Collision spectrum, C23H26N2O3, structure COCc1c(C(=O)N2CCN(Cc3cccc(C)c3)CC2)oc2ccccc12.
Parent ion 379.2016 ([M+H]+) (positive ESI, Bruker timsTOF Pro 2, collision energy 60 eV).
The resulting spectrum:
          mass/charge    relative abundance                 label
             187.1235                     2             C12H15N2+
             159.0448                    83              C10H7O2+
             131.0503                     4                C9H7O+
             115.0551                     3                 C9H7+
             105.0704                   100                 C8H9+
             103.0553                    34                 C8H7+
              83.0611                     7               C4H7N2+
              79.0552                    14                 C6H7+
              77.0395                    22                 C6H5+
